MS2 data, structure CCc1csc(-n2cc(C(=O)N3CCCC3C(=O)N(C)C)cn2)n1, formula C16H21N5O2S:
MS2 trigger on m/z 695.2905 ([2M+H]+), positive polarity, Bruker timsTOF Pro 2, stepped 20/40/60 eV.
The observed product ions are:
x: 206.0391, height: 100, annotation: C9H8N3OS+
x: 275.0962, height: 62, annotation: C13H15N4OS+
x: 303.0913, height: 100, annotation: C14H15N4O2S+
Ion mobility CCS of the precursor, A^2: 253.4
